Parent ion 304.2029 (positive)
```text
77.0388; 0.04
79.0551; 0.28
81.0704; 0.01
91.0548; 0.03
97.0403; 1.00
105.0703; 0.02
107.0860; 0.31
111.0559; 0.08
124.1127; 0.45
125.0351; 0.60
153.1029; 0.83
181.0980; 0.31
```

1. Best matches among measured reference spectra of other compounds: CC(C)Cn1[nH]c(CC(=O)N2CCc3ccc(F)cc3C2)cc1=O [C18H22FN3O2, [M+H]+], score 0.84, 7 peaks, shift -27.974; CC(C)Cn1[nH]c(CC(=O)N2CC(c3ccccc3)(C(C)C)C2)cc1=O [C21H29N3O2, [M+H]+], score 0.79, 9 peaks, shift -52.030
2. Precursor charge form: [M+H]+
3. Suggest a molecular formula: C17H25N3O2
4. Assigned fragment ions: 181.0980 C9H13N2O2+, 153.1029 C8H13N2O+, 125.0351 C5H5N2O2+, 124.1127 C8H14N+, 111.0559 C5H7N2O+, 107.0860 C8H11+, 97.0403 C4H5N2O+, 79.0551 C6H7+
5. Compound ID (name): 2-[1-(2-methylpropyl)-5-oxo-2,5-dihydro-1H-pyrazol-3-yl]-N-{tricyclo[3.2.1.0,2,4]octan-3-yl}acetamide
6. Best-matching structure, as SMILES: CC(C)Cn1[nH]c(CC(=O)NC2C3C4CCC(C4)C23)cc1=O
7. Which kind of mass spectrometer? Bruker timsTOF Pro 2
8. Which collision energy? 40 eV
9. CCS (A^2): 182.0
